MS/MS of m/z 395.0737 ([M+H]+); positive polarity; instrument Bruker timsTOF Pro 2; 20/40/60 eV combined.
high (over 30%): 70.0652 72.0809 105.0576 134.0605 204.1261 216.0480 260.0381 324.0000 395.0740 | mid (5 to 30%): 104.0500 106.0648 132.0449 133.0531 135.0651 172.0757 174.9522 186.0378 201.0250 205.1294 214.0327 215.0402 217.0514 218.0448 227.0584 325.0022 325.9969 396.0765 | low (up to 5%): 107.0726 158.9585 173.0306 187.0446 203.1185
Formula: C17H18N2O5S2
Smiles: Cc1cccc(C(=O)N2CCCC2)c1NS(=O)(=O)c1csc(C(=O)O)c1
